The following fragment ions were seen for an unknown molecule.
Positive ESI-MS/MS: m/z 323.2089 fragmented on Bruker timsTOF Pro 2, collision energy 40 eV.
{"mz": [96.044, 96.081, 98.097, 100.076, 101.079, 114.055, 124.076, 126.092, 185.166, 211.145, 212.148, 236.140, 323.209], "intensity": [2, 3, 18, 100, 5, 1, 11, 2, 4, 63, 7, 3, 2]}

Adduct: [M+H]+. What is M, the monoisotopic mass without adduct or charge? 322.2005. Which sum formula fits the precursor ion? C16H27N4O3+. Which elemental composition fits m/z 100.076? C5H10NO+. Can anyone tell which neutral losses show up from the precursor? C4H9NO (morpholine) to 236.140. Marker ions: 100.076 = methylene-morpholinium. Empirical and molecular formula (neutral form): C16H26N4O3. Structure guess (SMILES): Cc1cc(CNC(=O)N2CCCC(CN3CCOCC3)C2)on1.
